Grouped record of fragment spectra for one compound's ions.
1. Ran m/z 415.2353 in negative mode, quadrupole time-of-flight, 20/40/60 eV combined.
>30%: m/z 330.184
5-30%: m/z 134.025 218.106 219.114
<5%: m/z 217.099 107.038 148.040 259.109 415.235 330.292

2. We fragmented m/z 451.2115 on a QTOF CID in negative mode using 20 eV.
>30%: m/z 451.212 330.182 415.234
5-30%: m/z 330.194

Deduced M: 416.2426 from 415.2353 as [M-H]-; 416.2421 from 451.2115 as [M+Cl]-.
- Empirical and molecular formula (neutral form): C22H32N4O4
- What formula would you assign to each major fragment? from the [M-H]- precursor, 330.184 C18H24N3O3-, 219.114 C12H15N2O2-, 218.106 C12H14N2O2-, 217.099 C12H13N2O2-, 134.025 C7H4NO2-
- What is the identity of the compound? N3-{3-[2-oxo-2-(pyrrolidin-1-yl)ethoxy]phenyl}-N1-(propan-2-yl)piperidine-1,3-dicarboxamide
- What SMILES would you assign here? CC(C)NC(=O)N1CCCC(C(=O)Nc2cccc(OCC(=O)N3CCCC3)c2)C1
